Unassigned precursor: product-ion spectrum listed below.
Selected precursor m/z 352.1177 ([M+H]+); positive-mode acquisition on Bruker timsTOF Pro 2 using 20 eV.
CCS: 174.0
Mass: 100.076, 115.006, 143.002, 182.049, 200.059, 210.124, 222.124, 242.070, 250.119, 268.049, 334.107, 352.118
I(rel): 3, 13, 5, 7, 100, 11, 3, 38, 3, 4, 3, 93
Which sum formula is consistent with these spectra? C15H18ClN5O3
Q: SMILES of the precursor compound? CC1CN(C(=O)Cn2cc(Cl)cn2)CC(c2nc(C3CC3)no2)O1
